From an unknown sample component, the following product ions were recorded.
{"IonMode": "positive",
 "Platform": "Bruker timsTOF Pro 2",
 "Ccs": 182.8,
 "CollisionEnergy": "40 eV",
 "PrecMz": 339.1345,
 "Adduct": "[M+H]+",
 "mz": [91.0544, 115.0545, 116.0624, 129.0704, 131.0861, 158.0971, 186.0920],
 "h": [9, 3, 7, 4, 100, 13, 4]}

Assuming [M+H]+, what neutral mass results? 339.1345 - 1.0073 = 338.1272 Da.
68 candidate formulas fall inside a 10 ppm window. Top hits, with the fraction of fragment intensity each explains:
C12H18N8O2S -0.4 ppm, 100%
C19H18N2O4 +1.7 ppm, 100%
C16H19FN2O5 -1.7 ppm, 100%
C14H19ClN6O2 +4.2 ppm, 100%
Equal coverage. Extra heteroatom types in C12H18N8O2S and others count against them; C19H18N2O4 stands (+1.7 ppm, RDBE 12).
Candidate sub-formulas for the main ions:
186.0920 C12H12NO+, loss of C7H7NO3
158.0971 C11H12N+, loss of C8H7NO4
91.0544 C7H7+, loss of C12H12N2O4
Q: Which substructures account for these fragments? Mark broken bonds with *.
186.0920 *Cc1coc(-c2ccc(C)cc2C)n1
Hence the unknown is COC(=O)c1ccc(=O)n(Cc2coc(-c3ccc(C)cc3C)n2)c1, corresponding to C19H18N2O4.
Other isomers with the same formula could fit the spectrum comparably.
